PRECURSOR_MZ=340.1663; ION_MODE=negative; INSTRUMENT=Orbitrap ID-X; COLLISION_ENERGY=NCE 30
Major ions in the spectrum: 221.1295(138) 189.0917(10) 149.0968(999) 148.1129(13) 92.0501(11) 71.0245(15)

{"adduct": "[M-H]-", "formula": "C19H23N3O3", "smiles": "Cc1ccc(C(C)C)c(OCC(=O)NNC(=O)Nc2ccccc2)c1"}
